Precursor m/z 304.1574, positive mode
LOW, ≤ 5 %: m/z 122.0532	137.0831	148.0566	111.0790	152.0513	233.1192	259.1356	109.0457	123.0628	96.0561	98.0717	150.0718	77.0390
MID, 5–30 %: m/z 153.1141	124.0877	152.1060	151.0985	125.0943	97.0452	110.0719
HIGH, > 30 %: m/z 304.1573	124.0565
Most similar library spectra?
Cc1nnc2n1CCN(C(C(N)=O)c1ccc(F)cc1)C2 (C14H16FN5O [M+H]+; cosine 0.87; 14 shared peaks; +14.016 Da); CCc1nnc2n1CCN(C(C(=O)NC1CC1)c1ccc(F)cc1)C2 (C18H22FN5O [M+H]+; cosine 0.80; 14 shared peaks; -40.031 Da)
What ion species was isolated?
[M+H]+
Chemical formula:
C15H18FN5O
Can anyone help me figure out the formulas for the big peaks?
148.0566 C9H7FN+, 124.0565 C7H7FN+, 122.0532 C8H7F+, 97.0452 C6H6F+
Moieties:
amide; tertiary amine; benzene ring; aryl fluoride
Structure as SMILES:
C(N)(=O)C(c1ccc(F)cc1)N1CCn2c(CC)nnc2C1
MS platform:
Bruker timsTOF Pro 2
Which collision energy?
20/40/60 eV combined
Collision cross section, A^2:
168.8
